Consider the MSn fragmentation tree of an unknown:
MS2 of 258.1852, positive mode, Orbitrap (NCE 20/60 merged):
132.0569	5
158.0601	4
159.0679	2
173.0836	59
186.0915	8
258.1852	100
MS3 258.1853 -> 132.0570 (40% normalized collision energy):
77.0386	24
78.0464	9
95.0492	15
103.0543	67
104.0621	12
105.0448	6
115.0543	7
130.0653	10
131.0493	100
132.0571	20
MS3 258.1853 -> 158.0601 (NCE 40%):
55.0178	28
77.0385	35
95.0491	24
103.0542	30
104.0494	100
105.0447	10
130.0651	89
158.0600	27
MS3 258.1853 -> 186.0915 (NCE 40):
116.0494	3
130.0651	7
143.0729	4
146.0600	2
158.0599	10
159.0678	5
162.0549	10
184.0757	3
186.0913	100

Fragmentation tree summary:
C17H24NO+ -(C7H16)-> C10H8NO+
C17H24NO+ -(C5H12)-> C12H12NO+
ADDUCT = [M+H]+
FORMULA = C17H23NO
SMILES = CCCCCCCc1cc(=O)c2ccccc2n1C
NAME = Schinifoline
